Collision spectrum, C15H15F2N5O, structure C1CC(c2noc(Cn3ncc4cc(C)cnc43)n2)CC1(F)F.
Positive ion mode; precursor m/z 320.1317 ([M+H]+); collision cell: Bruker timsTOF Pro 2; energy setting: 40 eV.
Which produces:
Abundant (30-100%): 146.0719. Less abundant (5-30%): 134.0717 [C7H8N3+], 119.0611, 118.0649, 92.0504. Low abundance (0-5%): 117.0542, 91.0549, 85.0455 [C5H6F+].
